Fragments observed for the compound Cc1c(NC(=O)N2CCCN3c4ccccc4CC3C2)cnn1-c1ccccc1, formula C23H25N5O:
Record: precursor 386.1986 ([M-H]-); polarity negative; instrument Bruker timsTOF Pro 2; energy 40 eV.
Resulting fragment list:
LOW (<5%):
129.0576 [C9H7N-] 172.0898 142.0654 [C10H8N-]
MID (5-30%):
130.0665 [C9H8N-] 157.0763 [C10H9N2-] 185.1078 [C12H13N2-] 386.1978 [C23H24N5O-] 143.0601 [C9H7N2-] 187.1225 [C12H15N2-]
HIGH (>30%):
116.0502 [C8H6N-] 171.0567 [C10H7N2O-] 198.0669 [C11H8N3O-]
CCS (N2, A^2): 204.2
